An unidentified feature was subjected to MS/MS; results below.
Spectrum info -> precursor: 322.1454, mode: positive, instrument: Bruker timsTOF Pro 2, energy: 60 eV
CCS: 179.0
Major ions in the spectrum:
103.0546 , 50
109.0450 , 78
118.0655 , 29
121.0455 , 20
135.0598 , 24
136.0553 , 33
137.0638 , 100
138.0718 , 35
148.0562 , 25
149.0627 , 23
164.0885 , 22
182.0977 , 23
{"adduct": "[M+H]+", "formula": "C17H20FNO4", "rdbe": "8", "groups": "ester; amide; benzene ring; morpholine; aryl fluoride", "smiles": "C1(c2ccc(F)cc2)CN(C(=O)COC(=O)C2CCC2)CCO1"}
